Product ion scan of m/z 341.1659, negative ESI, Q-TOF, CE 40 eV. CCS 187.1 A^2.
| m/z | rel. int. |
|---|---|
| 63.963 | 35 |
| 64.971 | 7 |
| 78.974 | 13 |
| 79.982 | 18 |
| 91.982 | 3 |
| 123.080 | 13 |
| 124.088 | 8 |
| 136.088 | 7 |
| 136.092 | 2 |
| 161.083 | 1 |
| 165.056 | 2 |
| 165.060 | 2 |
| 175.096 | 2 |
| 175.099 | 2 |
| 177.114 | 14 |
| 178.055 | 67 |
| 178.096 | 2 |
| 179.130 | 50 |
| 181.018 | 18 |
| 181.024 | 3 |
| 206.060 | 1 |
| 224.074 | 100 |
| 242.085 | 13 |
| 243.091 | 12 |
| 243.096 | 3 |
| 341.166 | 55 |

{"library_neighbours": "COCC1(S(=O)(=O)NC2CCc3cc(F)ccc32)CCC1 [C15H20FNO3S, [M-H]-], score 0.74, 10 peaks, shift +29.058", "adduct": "[M-H]-", "neutral_mass": "342.1726", "formula": "C15H26N4O3S", "smiles": "CC(C)c1nnc2n1CC(NS(=O)(=O)CC1CCCCO1)CC2", "name": "1-(oxan-2-yl)-N-[3-(propan-2-yl)-5H,6H,7H,8H-[1,2,4]triazolo[4,3-a]pyridin-6-yl]methanesulfonamide"}
